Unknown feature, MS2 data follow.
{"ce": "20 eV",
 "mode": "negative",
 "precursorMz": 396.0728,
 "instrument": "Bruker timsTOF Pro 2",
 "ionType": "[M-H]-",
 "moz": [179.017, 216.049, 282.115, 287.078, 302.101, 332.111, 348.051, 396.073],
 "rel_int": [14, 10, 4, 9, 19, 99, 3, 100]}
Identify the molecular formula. C18H17F2NO5S. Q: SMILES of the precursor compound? COc1ccc(C(=O)NC2CS(=O)(=O)Cc3ccccc32)cc1OC(F)F.
